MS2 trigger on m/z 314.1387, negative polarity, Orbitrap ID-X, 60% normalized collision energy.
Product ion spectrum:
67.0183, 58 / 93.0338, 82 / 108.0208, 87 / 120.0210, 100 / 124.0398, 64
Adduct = [M-H]-
Neutral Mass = 315.1471
Precursor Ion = C18H20NO4-
Fragments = 124.0398 C6H6NO2-; 120.0210 C7H4O2-; 108.0208 C6H4O2-; 93.0338 C6H5O-; 67.0183 C4H3O-
Formula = C18H21NO4
Rdbe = 9
Groups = amide, alcohol, benzene ring, furan
Smiles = CCOc1ccc(C(=O)NCC(O)(c2ccco2)C2CC2)cc1
